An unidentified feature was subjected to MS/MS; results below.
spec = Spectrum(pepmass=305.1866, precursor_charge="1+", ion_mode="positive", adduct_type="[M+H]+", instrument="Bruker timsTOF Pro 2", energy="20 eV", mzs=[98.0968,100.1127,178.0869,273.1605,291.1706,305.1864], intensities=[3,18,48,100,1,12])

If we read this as [M+H]+, the neutral should be 305.1866 - 1.0073 = 304.1793 Da.
Even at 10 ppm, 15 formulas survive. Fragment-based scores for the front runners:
C10H24N8OS -0.2 ppm, 100%
C14H25FN2O4 -1.7 ppm, 72%
C17H24N2O3 +2.1 ppm, 100%
C12H25ClN6O +4.9 ppm, 100%
C11H25N6O2P +5.5 ppm, 72%
Result: C17H24N2O3 (+2.1 ppm, RDBE 7). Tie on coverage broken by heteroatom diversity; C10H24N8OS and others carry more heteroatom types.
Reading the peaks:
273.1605 C16H21N2O2+, loss of methanol (CH4O)
178.0869 C10H12NO2+, loss of C7H13NO
100.1127 C6H14N+, loss of C11H11NO3
Answer: methyl 4-methyl-3-{[2-(3-methylpiperidin-1-yl)-2-oxoethyl]amino}benzoate; C17H24N2O3; COC(=O)c1ccc(C)c(NCC(=O)N2CCCC(C)C2)c1
